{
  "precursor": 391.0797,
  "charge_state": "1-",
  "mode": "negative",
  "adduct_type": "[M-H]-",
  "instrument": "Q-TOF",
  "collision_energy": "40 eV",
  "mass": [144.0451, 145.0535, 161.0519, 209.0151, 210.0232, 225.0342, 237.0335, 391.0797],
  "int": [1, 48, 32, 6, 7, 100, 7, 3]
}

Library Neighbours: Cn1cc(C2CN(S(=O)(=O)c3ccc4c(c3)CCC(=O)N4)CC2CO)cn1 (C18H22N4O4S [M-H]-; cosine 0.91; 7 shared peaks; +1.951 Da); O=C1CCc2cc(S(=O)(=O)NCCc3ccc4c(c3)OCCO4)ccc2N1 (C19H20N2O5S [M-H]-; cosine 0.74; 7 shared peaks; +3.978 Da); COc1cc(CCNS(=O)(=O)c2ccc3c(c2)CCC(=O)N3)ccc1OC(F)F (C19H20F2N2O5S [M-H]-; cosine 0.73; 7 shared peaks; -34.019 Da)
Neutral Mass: 392.0864
Candidate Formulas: C18H20N2O4S2 (+1.3 ppm), C11H12F4N10S (-8.5 ppm), C15H22ClFN4OS2 (-9.6 ppm); 197 CHNOPSFCl formulas within 10 ppm
Formula: C18H20N2O4S2
Fragments: 225.0342 C9H9N2O3S-, 210.0232 C9H8NO3S-, 145.0535 C9H7NO-
Name: 6-{[3-(hydroxymethyl)-4-(thiophen-3-yl)pyrrolidin-1-yl]sulfonyl}-1,2,3,4-tetrahydroquinolin-2-one
Smiles: C1(=O)CCc2cc(S(=O)(=O)N3CC(CO)C(c4ccsc4)C3)ccc2N1
